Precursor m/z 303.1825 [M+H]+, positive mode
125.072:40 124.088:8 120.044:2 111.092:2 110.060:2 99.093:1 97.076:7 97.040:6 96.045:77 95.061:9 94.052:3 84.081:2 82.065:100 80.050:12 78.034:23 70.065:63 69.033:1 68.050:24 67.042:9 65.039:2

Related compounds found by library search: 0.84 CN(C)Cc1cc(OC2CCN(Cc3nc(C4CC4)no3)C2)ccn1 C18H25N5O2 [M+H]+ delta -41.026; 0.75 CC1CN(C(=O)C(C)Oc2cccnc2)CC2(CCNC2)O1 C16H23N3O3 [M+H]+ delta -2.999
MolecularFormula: C16H22N4O2
Label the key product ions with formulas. 96.045 C5H6NO+, 82.065 C5H8N+, 70.065 C4H8N+
Diagnostic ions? 70.065 = pyrrolinium (proline/pyrrolidine immonium)
Identify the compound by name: 4-[(1-{[3-(2-methylpropyl)-1,2,4-oxadiazol-5-yl]methyl}pyrrolidin-3-yl)oxy]pyridine
SMILES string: CC(C)Cc1noc(CN2CCC(Oc3ccncc3)C2)n1
Instrument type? Bruker timsTOF Pro 2
Which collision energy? 60 eV
CCS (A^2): 175.9
